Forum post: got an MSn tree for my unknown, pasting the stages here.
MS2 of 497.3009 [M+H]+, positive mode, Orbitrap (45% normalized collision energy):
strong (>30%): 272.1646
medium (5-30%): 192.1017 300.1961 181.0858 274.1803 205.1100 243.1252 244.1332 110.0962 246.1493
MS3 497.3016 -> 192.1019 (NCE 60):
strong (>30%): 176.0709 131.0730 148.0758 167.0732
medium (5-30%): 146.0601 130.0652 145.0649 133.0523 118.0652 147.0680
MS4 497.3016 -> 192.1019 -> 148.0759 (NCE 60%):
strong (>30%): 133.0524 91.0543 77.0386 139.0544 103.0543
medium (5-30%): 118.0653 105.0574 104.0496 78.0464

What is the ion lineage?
C29H41N2O5+ -(C18H27NO3)-> C11H14NO2+ -(C2H4O)-> C9H10NO+
{"formula": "C29H40N2O5", "class": "Emetine alkaloids", "name": "challenge-213", "smiles": "CCC1C[N+]2([O-])CCc3cc(OC)c(OC)cc3C2CC1CC1NCCc2cc(OC)c(OC)cc21"}
